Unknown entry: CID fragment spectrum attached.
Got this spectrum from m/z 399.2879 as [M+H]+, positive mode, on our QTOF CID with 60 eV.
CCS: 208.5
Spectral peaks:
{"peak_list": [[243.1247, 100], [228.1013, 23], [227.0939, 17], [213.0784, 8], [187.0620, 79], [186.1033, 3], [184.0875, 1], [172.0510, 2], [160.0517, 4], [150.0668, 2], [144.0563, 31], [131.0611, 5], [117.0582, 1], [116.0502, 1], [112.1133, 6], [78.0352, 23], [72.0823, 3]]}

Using [M+H]+, the arithmetic 399.2879 - 1.0073 gives 398.2806 Da for M.
For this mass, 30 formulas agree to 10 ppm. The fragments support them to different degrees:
C22H34N6O +3.0 ppm, 92%
C18H39FN2O6 +3.5 ppm, 82%
C22H42N2S2 +4.2 ppm, 76%
C19H40F2N2O2S +6.9 ppm, 73%
Assigned: C22H34N6O; ppm error +3.0; rings + double bonds 9.
The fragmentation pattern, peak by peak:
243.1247 C13H15N4O+, loss of C9H20N2
228.1013 C12H12N4O+, loss of C10H23N2
227.0939 C12H11N4O+, loss of C10H24N2
187.0620 C9H7N4O+, loss of C13H28N2
144.0563 C8H6N3+, loss of C14H29N3O
112.1133 C7H14N+, loss of C15H21N5O
78.0352 C5H4N+, loss of C17H31N5O
Pieces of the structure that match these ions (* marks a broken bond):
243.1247 *C(=O)Nc1cc(C(C)(C)C)nn1-c1ccccn1
187.0620 *C(=O)Nc1cc(*)nn1-c1ccccn1
144.0563 *c1cc(*)n(-c2ccccn2)n1
112.1133 *CCN(*)C1CCCC1
This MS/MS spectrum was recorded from CN(C)CCN(C(=O)Nc1cc(C(C)(C)C)nn1-c1ccccn1)C1CCCC1, which has the formula C22H34N6O.
